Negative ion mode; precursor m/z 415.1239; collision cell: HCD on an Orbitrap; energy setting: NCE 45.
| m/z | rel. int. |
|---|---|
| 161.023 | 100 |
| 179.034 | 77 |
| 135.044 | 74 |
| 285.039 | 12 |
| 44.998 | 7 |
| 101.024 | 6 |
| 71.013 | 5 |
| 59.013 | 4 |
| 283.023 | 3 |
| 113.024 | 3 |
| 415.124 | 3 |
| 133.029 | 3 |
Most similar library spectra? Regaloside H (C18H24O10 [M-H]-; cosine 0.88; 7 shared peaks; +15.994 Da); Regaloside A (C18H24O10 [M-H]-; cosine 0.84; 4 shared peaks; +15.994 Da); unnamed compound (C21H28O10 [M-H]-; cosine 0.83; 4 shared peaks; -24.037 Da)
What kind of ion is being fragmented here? [M-H]-
Best-fit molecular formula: C18H24O11
Determine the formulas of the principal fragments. 179.034 C9H7O4-, 161.023 C9H5O3-, 135.044 C8H7O2-
Informative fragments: 179.034 = caffeate, 113.024 = hexuronic-acid or hexose ring fragment, 59.013 = acetate or sugar cross-ring ion
Class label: Glycerolipids
SMILES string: O=C(C=Cc1ccc(O)c(O)c1)OCC(O)COC1OC(CO)C(O)C(O)C1O
Compound: Regaloside C
